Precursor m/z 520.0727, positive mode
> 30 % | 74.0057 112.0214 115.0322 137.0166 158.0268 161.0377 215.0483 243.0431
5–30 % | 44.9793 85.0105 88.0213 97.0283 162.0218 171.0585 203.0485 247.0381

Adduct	[M+H]+
Neutral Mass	519.0665
Formula	C16H21N7O7S3
Smiles	COC1(NC(=O)CSCC(N)C(=O)O)C(=O)N2C(C(=O)O)=C(CSc3nnnn3C)CSC21
Name	Cefminox
Instrument	Orbitrap ID-X, MSn scans merged into one pseudo-MS2
Collision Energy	merged NCE 20/30/40/60
